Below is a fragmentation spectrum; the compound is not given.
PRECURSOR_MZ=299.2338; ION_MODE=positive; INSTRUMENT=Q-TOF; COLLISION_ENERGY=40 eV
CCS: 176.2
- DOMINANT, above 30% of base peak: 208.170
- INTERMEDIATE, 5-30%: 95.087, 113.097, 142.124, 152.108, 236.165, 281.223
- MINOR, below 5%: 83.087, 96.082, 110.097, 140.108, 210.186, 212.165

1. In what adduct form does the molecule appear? [M+H]+
2. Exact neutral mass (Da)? 298.2256
3. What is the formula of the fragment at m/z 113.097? C7H13O+
4. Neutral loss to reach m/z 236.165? C2H9NO
5. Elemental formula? C16H30N2O3
6. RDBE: 3
7. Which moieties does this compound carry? amide, alcohol, tertiary amine, piperidine
8. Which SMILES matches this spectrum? CN(C)C(=O)CC1(O)CCCN(CCC2CCOCC2)C1
9. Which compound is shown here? 2-{3-hydroxy-1-[2-(oxan-4-yl)ethyl]piperidin-3-yl}-N,N-dimethylacetamide
